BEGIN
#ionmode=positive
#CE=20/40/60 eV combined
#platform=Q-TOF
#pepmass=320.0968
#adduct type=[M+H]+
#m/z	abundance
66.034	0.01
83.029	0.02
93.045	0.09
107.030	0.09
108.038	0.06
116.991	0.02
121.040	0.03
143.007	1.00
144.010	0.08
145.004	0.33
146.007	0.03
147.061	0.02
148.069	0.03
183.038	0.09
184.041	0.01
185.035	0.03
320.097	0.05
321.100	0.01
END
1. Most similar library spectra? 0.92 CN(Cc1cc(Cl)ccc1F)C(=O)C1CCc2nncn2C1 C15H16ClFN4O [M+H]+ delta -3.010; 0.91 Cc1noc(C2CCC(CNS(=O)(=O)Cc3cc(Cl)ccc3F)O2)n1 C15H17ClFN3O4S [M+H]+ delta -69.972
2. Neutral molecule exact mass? 319.0888
3. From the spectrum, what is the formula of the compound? C16H15ClFN3O
4. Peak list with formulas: 183.038 C10H9ClF+; 148.069 C10H9F+; 143.007 C7H5ClF+; 121.040 C6H5N2O+; 108.038 C7H5F+; 107.030 C7H4F+
5. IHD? 10
6. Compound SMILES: Cc1cnc(C(=O)N(Cc2c(F)cccc2Cl)C2CC2)cn1
7. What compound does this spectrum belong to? N-[(2-chloro-6-fluorophenyl)methyl]-N-cyclopropyl-5-methylpyrazine-2-carboxamide
